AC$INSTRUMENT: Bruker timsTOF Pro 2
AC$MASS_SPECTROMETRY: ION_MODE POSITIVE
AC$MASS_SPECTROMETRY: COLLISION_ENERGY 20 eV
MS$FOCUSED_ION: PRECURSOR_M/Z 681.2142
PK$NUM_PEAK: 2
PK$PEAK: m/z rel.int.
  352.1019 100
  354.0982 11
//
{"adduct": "[2M+Na]+", "formula": "C15H23NO3S2", "precursor_ion": "C30H46N2NaO6S4+", "fragments": "352.1019 C15H23NNaO3S2+"}
